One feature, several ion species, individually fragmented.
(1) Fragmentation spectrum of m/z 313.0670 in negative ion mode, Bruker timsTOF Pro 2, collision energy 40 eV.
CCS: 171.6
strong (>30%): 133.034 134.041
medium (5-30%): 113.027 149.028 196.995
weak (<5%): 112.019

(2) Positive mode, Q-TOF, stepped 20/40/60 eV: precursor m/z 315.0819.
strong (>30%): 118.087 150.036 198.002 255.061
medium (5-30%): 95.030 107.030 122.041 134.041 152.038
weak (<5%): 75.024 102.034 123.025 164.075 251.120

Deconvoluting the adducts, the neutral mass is 314.0743 from 313.0670 as [M-H]-, 314.0746 from 315.0819 as [M+H]+.
Formula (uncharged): C13H15FN2O4S. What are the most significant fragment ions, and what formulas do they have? from the [M-H]- precursor, 134.041 C8H5FN-. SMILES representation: COC(=O)C(C)N(C)S(=O)(=O)c1c[nH]c2cccc(F)c12. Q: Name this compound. methyl 2-(N-methyl-4-fluoro-1H-indole-3-sulfonamido)propanoate.
